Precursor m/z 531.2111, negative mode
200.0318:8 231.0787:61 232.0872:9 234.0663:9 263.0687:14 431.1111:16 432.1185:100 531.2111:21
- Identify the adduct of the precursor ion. [M-H]-
- Formula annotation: C29H27F3N6O
- Give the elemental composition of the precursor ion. C29H26F3N6O-
- Assign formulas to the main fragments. 232.0872 C15H10N3-
- How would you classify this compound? Benzenoids > Benzene and substituted derivatives > Anilides
- Output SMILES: Cc1ccc(C(=O)Nc2ccc(CN3CCN(C)CC3)c(C(F)(F)F)c2)cc1C#Cc1cnc2cccnn12
- Record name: Ponatinib
- Instrument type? Orbitrap ID-X
- CE: NCE 45%
